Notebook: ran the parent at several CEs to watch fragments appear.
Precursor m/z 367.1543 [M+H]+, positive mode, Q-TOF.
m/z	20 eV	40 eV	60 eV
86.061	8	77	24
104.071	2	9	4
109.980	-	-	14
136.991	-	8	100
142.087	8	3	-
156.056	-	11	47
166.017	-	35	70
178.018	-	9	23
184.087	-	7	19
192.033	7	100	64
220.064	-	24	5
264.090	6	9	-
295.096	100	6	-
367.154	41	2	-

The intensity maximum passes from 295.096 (C13H16ClN4O2+) at low energy to 136.991 (C6H2ClN2+) at high energy.
{"fragments": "295.096 C13H16ClN4O2+; 220.064 C11H11ClN3+; 192.033 C9H7ClN3+; 184.087 C11H10N3+; 178.018 C8H5ClN3+; 166.017 C7H5ClN3+; 156.056 C9H6N3+; 136.991 C6H2ClN2+", "formula": "C17H23ClN4O3", "smiles": "CN(C)C(=O)COCC1CN(c2ncc(C#N)cc2Cl)CC(C)(C)O1"}
